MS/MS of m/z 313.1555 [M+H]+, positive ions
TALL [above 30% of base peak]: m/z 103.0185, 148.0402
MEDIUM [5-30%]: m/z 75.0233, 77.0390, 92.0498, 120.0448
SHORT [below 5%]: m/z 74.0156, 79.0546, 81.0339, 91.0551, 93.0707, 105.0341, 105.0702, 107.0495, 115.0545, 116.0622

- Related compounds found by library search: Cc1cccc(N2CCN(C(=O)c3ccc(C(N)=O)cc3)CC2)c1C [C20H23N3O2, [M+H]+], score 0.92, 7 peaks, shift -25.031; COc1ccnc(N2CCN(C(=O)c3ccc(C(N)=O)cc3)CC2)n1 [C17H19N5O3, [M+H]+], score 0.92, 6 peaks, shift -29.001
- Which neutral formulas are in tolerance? C12H26Cl2N4O (-0.5 ppm), C15H21FN2O4 (-1.0 ppm), C18H20N2O3 (+2.7 ppm), C13H20F4N2O2 (+6.8 ppm); 36 CHNOPSFCl formulas within 10 ppm
- Which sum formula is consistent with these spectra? C18H20N2O3
- Class-specific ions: 77.0390 = phenyl
- Present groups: amide, benzene ring, piperidine, furan
- Candidate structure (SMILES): CC1CCN(C(=O)c2ccc(C(N)=O)cc2)C(c2ccco2)C1
- MS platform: Bruker timsTOF Pro 2
- CE: 60 eV
- Collision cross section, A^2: 176.9
